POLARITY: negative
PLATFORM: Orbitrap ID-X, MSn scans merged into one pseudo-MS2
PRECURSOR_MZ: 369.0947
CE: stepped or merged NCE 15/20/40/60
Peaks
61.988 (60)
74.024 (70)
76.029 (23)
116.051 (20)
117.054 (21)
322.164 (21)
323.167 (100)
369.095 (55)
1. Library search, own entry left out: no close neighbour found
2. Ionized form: [M+Cl]-
3. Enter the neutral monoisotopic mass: 334.1248
4. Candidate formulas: C9H23ClN4O7 (-0.7 ppm), C18H20ClFN2O (+1.4 ppm), C10H24ClFN4O3S (+3.4 ppm); 34 CHNOPSFCl formulas within 5 ppm
5. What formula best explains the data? C18H20ClFN2O
6. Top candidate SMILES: CN(C)C(CNC(=O)Cc1ccc(Cl)cc1)c1ccc(F)cc1
